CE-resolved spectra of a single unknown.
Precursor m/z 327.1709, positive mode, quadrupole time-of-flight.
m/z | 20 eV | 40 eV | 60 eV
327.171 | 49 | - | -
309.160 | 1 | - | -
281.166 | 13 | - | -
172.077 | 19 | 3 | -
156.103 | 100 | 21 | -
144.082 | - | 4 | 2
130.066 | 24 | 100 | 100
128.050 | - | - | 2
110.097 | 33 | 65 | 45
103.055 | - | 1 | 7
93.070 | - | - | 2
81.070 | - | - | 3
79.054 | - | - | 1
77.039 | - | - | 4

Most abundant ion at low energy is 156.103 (C8H14NO2+); at high energy it is 130.066 (C9H8N+).
{"adduct": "[M+H]+", "fragments": "281.166 C18H21N2O+; 172.077 C11H10NO+; 156.103 C8H14NO2+; 130.066 C9H8N+; 110.097 C7H12N+", "formula": "C19H22N2O3", "name": "2-[3-(1H-indol-5-yl)propanoyl]-octahydrocyclopenta[c]pyrrole-1-carboxylic acid", "smiles": "O=C(O)C1C2CCCC2CN1C(=O)CCc1ccc2[nH]ccc2c1"}
